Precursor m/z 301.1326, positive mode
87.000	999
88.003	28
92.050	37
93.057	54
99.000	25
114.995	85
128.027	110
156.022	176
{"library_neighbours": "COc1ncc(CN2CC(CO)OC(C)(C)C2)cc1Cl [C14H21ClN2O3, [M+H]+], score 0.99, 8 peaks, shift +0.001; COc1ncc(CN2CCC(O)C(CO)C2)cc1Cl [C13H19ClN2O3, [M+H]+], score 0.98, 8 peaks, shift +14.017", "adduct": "[M+H]+", "neutral_mass": "300.1241", "candidate_formulas": "C10H22FN2O5P (+1.0 ppm), C10H14F2N8O (-1.8 ppm), C12H18ClFN6 (-4.1 ppm), C14H21ClN2O3 (+4.2 ppm), C8H19F2N6O2P (-7.3 ppm); 35 CHNOPSFCl formulas within 10 ppm", "formula": "C14H21ClN2O3", "rdbe": "5", "groups": "alcohol, methoxy, tertiary amine, pyridine, piperidine, aryl chloride", "smiles": "COc1ncc(CN2CCCC(CO)(OC)C2)cc1Cl", "instrument": "Bruker timsTOF Pro 2", "collision_energy": "60 eV"}
